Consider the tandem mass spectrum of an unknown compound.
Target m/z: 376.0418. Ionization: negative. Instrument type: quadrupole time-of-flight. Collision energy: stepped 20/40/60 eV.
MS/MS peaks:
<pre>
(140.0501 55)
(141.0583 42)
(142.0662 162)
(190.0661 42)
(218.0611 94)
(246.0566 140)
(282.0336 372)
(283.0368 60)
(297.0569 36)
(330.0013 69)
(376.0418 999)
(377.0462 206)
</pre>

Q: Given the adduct [M-H]-, what is the neutral mass? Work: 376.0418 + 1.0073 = 377.0491 Da.
Mass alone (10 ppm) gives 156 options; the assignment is C18H16ClNO4S, error +0.6 ppm, RDBE 11.
Here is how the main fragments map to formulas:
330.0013 C16H9ClNO3S-, loss of C2H6O
297.0569 C17H13O3S-, loss of CH2ClNO
142.0662 C10H8N-, loss of C8H7ClO4S
140.0501 C10H6N-, loss of C8H9ClO4S
Fragment-to-structure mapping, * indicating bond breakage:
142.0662 *Nc1cccc2ccccc12
140.0501 *Nc1cccc2ccccc12
We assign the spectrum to 4-chloro-2,5-dimethoxy-N-(naphthalen-1-yl)benzene-1-sulfonamide, formula C18H16ClNO4S, SMILES COc1cc(S(=O)(=O)Nc2cccc3ccccc23)c(OC)cc1Cl.
